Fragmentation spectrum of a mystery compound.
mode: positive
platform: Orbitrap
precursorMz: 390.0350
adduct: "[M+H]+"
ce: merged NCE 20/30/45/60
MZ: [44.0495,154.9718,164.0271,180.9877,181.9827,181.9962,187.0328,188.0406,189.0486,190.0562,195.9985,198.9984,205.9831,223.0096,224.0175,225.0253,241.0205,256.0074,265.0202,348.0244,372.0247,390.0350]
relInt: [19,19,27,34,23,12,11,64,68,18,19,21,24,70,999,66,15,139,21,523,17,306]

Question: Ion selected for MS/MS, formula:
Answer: C14H17ClN3O4S2+
Question: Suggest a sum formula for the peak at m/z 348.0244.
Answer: C12H15ClN3O3S2+
Question: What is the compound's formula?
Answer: C14H16ClN3O4S2
Question: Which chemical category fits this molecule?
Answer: Benzene and substituted derivatives / Benzenesulfonamides
Question: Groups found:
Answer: amide; alcohol; sulfonamide; benzene ring; thiazole; aryl chloride
Question: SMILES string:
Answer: CC(=O)Nc1nc(C)c(-c2ccc(Cl)c(S(=O)(=O)NCCO)c2)s1
Question: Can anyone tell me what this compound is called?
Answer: PIK-93
